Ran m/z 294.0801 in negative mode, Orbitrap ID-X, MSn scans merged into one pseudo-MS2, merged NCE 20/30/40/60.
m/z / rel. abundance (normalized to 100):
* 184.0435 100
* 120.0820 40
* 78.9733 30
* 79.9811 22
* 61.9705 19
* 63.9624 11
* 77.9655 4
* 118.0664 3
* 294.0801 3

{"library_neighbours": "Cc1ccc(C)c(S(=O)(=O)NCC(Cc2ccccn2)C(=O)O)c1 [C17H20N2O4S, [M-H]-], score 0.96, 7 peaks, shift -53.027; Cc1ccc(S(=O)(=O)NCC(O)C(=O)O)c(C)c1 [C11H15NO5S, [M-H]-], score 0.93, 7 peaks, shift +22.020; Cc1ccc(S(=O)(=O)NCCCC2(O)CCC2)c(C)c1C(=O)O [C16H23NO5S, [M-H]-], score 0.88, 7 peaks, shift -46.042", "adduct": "[M-H]-", "formula": "C14H17NO4S", "rdbe": "7", "groups": "carboxylic acid; sulfonamide; benzene ring", "smiles": "Cc1ccc(S(=O)(=O)NC2C=CC(C(=O)O)C2)cc1C", "name": "4-(3,4-dimethylbenzenesulfonamido)cyclopent-2-ene-1-carboxylic acid"}
